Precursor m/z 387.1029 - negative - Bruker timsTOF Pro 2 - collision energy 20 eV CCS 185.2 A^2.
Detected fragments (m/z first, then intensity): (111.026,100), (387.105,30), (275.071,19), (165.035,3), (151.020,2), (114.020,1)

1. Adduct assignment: [M-H]-
2. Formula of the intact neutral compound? C16H21FN2O6S
3. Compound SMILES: CS(=O)(=O)N1CCC(N(CC(=O)O)C(=O)COc2ccccc2F)CC1
